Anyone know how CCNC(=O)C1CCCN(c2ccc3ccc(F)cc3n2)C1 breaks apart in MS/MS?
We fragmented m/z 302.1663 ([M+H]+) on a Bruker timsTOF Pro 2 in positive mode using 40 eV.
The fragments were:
mz,intensity,formula
229.1142,100,C14H14FN2+
164.0512,81,
257.1090,69,C15H14FN2O+
201.0828,50,C12H10FN2+
239.0984,37,C15H12FN2+
175.0672,29,C10H8FN2+
189.0828,25,C11H10FN2+
146.0405,22,C9H5FN+
94.0654,20,C6H8N+
140.1076,16,C8H14NO+
67.0546,11,C5H7+
241.1129,10,C15H14FN2+
284.1561,8,C17H19FN3+
302.1668,7,C17H21FN3O+
187.0671,7,C11H8FN2+
163.0665,6,C9H8FN2+
112.1127,5,C7H14N+
96.0812,4,C6H10N+
256.1254,4,C15H15FN3+
122.0972,3,
Collision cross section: 168.5
